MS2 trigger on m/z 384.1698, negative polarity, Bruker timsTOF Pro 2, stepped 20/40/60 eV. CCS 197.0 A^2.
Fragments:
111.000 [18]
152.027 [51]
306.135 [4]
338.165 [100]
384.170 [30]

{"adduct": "[M+HCOO]-", "neutral_mass": "339.1714", "candidate_formulas": "C17H26ClN3O2 (+0.7 ppm), C15H22FN5O3 (+2.7 ppm), C23H21N3 (-5.8 ppm), C10H20F3N9O (-7.9 ppm); 34 CHNOPSFCl formulas within 10 ppm", "formula": "C17H26ClN3O2", "fragments": "338.165 C17H25ClN3O2-, 152.027 C8H7ClN-, 111.000 C6H4Cl-", "groups": "methoxy, secondary amine, urea, benzene ring, piperidine, aryl chloride", "smiles": "COCC(NC(=O)NCC1(C)CCNCC1)c1ccc(Cl)cc1", "name": "1-[1-(4-chlorophenyl)-2-methoxyethyl]-3-[(4-methylpiperidin-4-yl)methyl]urea"}
